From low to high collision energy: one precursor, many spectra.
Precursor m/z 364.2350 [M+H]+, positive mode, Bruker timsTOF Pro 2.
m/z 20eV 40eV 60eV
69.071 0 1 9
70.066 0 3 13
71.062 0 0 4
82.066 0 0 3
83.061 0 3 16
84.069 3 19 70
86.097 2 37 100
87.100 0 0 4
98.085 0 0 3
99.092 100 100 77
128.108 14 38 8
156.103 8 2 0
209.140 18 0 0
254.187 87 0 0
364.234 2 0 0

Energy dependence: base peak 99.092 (C5H11N2+) at low CE -> 86.097 (C5H12N+) at high CE.
Q: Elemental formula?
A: C18H29N5O3
Q: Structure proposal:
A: CCC(C)C(NC(C)=O)C(=O)N1CCN(C)C(c2nc(C3CC3)no2)C1
